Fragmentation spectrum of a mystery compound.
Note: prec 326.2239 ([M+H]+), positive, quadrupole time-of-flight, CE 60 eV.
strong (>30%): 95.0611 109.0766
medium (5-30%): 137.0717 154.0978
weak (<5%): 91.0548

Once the [M+H]+ adduct is accounted for, M = 326.2239 - 1.0073 = 325.2166 Da.
Elemental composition C20H27N3O (+3.7 ppm, RDBE 9), picked from 14 formulas within 10 ppm.
Annotated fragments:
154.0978 C7H12N3O+, loss of C13H16
137.0717 C7H9N2O+, loss of C13H19N
109.0766 C6H9N2+, loss of C14H19NO
95.0611 C5H7N2+, loss of C15H21NO
91.0548 C7H7+, loss of C13H21N3O; benzyl/tropylium
Candidate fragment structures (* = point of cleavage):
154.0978 *NC(=O)CCc1cncn1C
137.0717 *C(=O)CCc1cncn1C
109.0766 *CCc1cncn1C
95.0611 *Cc1cncn1C
Candidate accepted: Cn1cncc1CCC(=O)NC1(Cc2ccccc2)CCCCC1, C20H27N3O.
Other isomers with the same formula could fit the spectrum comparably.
